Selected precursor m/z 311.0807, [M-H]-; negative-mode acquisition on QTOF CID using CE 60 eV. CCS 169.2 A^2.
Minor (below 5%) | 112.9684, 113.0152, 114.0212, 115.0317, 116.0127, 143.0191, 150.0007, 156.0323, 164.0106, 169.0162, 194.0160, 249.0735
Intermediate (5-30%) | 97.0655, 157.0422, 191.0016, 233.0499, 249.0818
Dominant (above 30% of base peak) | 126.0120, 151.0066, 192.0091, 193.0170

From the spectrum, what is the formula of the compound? C14H17ClN2O4
Structure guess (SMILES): CC(C)(CC(=O)O)CC(=O)Nc1ccc(Cl)cc1C(N)=O
Best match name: 4-[(2-carbamoyl-4-chlorophenyl)carbamoyl]-3,3-dimethylbutanoic acid
